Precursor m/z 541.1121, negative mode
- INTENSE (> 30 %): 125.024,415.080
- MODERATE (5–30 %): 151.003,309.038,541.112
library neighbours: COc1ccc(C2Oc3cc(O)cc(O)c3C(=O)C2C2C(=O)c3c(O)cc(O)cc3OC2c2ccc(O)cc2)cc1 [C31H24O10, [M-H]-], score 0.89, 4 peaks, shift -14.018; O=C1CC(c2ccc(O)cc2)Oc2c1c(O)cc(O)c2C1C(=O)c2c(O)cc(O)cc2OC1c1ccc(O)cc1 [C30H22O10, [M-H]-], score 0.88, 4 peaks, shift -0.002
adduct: [M-H]-
neutral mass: 542.1213
candidate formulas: C18H24FN10O3PS2 (-0.4 ppm), C23H19FN6O9 (-0.7 ppm), C30H22O10 (-3.5 ppm); 353 CHNOPSFCl formulas within 5 ppm
formula: C30H22O10
groups: ketone, phenol, benzene ring
smiles: O=C1c2c(O)cc(O)cc2OC(c2ccc(O)cc2)C1C1C(=O)c2c(O)cc(O)cc2OC1c1ccc(O)cc1
name: Chamaejasmine
main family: Thymelaeaceae
instrument: Orbitrap ID-X
collision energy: 20% (normalized)
